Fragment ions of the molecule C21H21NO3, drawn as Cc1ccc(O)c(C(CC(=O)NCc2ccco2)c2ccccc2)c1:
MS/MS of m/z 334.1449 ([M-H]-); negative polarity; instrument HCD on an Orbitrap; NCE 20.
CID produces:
**major [>30%]** 334.144
**moderate [5-30%]** 237.091	96.045
**minor [<5%]** 209.096
